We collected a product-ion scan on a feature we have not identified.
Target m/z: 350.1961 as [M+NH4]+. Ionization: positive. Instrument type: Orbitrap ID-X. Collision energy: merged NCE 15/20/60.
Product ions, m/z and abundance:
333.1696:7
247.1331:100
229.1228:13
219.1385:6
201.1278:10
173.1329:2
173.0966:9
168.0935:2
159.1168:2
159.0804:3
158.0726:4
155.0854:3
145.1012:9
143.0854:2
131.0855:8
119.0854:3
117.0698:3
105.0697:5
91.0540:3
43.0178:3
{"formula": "C19H24O5", "class": "Prenol lipids / Terpene lactones", "groups": "ester, lactone, ketone", "smiles": "C=C(C)C(=O)OC1C2C(CC(C)C3C=CC(=O)C31C)OC(=O)C2C", "name": "Arnicolide D", "main_genus": "Arnica"}
